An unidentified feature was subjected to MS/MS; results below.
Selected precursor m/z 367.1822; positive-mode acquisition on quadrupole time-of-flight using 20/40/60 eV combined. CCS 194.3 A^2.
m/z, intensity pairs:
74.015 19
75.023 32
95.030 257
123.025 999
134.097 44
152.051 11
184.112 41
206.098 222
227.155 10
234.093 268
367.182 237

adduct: [M+H]+
formula: C22H23FN2O2
groups: amide, benzene ring, piperidine, aryl fluoride
name: N-(2,3-dihydro-1H-inden-5-yl)-1-(4-fluorobenzoyl)piperidine-4-carboxamide
smiles: O=C(Nc1ccc2c(c1)CCC2)C1CCN(C(=O)c2ccc(F)cc2)CC1
